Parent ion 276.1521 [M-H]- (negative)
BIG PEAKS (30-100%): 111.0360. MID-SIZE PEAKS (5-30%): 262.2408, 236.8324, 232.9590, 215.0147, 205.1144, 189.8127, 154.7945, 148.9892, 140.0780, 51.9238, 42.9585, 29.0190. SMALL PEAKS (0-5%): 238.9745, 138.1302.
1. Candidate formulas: C15H20FN3O (+1.2 ppm), C18H19N3 (+5.3 ppm), C15H23N3S (-6.8 ppm); 10 CHNOPSFCl formulas within 10 ppm
2. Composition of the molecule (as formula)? C15H20FN3O
3. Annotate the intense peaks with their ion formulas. 138.1302 C9H16N-; 111.0360 C5H4FN2-
4. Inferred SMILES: O=C(Nc1cncc(F)c1)NC1CCCC(C2CC2)C1
5. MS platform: Bruker timsTOF Pro 2
6. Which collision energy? 40 eV
7. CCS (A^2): 182.2
